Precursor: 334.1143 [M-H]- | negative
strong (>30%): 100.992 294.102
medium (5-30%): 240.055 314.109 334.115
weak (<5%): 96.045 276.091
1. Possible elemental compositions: C14H20ClF2N3O2 (+1.1 ppm), C9H20F3N5O3S (-6.9 ppm), C15H13N9O (-8.1 ppm), C12H19ClF5N3 (+8.4 ppm), C17H16F3N3O (-8.9 ppm); 58 CHNOPSFCl formulas within 10 ppm
2. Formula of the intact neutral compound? C14H20ClF2N3O2
3. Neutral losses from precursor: FH (hydrogen fluoride) to 314.109
4. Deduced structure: CCC(F)(F)CC(=O)NC1CC(Cn2cc(Cl)cn2)CC1O
5. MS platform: Bruker timsTOF Pro 2
6. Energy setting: 20/40/60 eV combined
7. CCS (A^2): 186.9
